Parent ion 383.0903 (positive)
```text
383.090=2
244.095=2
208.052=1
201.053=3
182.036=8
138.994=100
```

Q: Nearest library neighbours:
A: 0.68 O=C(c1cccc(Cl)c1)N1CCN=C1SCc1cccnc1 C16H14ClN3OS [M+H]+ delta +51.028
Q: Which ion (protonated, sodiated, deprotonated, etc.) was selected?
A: [M+H]+
Q: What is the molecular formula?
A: C19H15ClN4O3
Q: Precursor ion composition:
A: C19H16ClN4O3+
Q: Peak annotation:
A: 182.036 C9H9ClNO+; 138.994 C7H4ClO+
Q: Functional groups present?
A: amide, nitrile, benzene ring, piperazine, furan, aryl chloride
Q: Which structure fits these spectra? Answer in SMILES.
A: N#Cc1nc(-c2ccco2)oc1N1CCN(C(=O)c2cccc(Cl)c2)CC1
Q: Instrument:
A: Orbitrap ID-X
Q: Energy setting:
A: 30% (normalized)
